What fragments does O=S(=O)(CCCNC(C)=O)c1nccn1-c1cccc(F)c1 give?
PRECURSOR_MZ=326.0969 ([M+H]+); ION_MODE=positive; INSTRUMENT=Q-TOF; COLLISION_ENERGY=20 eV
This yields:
# major (30-100%)
100.076 [C5H10NO+] 163.067 [C9H8FN2+] 284.087 [C12H15FN3O2S+] 326.097 [C14H17FN3O3S+]
# moderate (5-30%)
267.060 [C12H12FN2O2S+]
# minor (0-5%)
164.038 [C5H10NO3S+]
